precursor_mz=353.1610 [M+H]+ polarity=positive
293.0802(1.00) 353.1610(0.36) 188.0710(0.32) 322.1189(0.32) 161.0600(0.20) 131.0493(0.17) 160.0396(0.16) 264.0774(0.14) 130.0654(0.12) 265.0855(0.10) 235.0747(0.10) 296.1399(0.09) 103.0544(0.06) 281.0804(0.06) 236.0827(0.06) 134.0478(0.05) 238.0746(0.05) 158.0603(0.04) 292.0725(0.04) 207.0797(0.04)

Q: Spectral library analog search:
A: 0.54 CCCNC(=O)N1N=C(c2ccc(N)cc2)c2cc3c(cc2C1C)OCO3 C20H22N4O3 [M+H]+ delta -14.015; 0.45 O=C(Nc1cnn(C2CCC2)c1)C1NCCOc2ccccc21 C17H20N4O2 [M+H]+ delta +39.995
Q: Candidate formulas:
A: C19H20N4O3 (+0.5 ppm), C17H22F2N4S (+1.1 ppm), C8H23ClF2N8O3 (-3.5 ppm), C18H25ClN2O3 (-4.7 ppm), C12H17FN10O2 (+4.9 ppm); 30 CHNOPSFCl formulas within 5 ppm
Q: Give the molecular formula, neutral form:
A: C19H20N4O3
Q: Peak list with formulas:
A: 322.1189 C18H16N3O3+; 296.1399 C17H18N3O2+; 264.0774 C15H10N3O2+; 188.0710 C11H10NO2+; 161.0600 C10H9O2+; 160.0396 C9H6NO2+; 131.0493 C9H7O+; 130.0654 C9H8N+
Q: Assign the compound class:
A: Organoheterocyclic compounds / Benzodiazepines
Q: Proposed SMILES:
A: CNC(=O)N1N=C(c2ccc(N)cc2)c2cc3c(cc2CC1C)OCO3
Q: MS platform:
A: Orbitrap ID-X
Q: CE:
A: stepped or merged NCE 20/30/45/60
